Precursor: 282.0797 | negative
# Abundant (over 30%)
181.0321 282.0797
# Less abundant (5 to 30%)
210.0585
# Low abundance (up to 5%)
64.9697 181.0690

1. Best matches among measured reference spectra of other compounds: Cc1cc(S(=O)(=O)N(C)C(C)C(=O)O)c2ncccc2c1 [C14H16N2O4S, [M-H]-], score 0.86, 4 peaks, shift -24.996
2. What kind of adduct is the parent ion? [M-H]-
3. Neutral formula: C13H17NO4S
4. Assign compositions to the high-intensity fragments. 210.0585 C10H12NO2S-, 181.0321 C9H9O2S-
5. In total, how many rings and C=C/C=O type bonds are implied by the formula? 6
6. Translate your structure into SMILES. CC(C(=O)O)N(C)S(=O)(=O)c1ccc2c(c1)CCC2
7. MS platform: Orbitrap ID-X
8. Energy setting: NCE 20
